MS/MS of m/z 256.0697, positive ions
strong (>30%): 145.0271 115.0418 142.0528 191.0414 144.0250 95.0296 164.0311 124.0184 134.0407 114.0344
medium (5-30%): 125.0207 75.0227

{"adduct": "[M+H]+", "neutral_mass": "255.0619", "formula": "C11H8F3N3O", "fragments": "145.0271 C7H4F3+; 142.0528 C9H6N2+; 124.0184 C9H2N+; 75.0227 C6H3+", "groups": "amide; benzene ring; pyrazole; trifluoromethyl", "smiles": "NC(=O)c1ccn(-c2cccc(C(F)(F)F)c2)n1", "name": "1-[3-(trifluoromethyl)phenyl]-1H-pyrazole-3-carboxamide", "instrument": "Bruker timsTOF Pro 2", "collision_energy": "60 eV", "ccs": "155.1"}
